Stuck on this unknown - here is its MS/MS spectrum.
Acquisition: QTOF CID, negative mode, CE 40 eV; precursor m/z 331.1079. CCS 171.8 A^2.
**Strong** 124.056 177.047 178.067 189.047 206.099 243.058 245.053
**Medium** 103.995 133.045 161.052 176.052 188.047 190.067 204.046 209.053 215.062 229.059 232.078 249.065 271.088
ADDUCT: [M-H]-
FORMULA: C15H16F4N2O2
NAME: 3-cyclobutaneamido-5-fluoro-4-methyl-N-(2,2,2-trifluoroethyl)benzamide
SMILES: Cc1c(F)cc(C(=O)NCC(F)(F)F)cc1NC(=O)C1CCC1
